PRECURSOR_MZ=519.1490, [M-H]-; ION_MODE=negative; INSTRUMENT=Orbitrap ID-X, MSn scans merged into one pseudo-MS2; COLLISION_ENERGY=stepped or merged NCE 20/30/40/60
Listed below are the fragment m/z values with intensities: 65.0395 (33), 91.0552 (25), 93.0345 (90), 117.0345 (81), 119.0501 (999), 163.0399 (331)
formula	C25H28O12
class	Phenylpropanoids and polyketides > Tannins > Hydrolyzable tannins
smiles	COc1cc(C(=O)OCC2OC(Oc3ccccc3C=CC(=O)O)C(O)C(O)C2O)cc(OC)c1OC
